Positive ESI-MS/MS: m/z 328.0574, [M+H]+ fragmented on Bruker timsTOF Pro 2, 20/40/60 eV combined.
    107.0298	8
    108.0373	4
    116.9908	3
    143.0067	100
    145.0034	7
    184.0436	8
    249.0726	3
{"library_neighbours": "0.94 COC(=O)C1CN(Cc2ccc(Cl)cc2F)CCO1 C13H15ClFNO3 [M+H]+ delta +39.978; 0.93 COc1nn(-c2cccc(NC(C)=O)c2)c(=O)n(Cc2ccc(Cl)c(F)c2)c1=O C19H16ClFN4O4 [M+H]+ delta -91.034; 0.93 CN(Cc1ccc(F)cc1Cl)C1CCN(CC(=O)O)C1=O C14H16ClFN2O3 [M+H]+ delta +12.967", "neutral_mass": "327.0496", "candidate_formulas": "C15H15ClFNO2S (+1.6 ppm), C13H11F2N3O3S (+3.7 ppm), C11H8F3N7S (-3.9 ppm), C16H10FN3O2S (+7.2 ppm), C10H13ClF3N5S (-9.5 ppm); 88 CHNOPSFCl formulas within 10 ppm", "formula": "C15H15ClFNO2S", "fragments": "184.0436 C8H10NO2S+; 143.0067 C7H5ClF+; 108.0373 C7H5F+; 107.0298 C7H4F+", "groups": "sulfone; aniline nitrogen; benzene ring; aryl fluoride; aryl chloride", "smiles": "Cc1ccc(NCc2ccc(Cl)c(F)c2)cc1S(C)(=O)=O"}
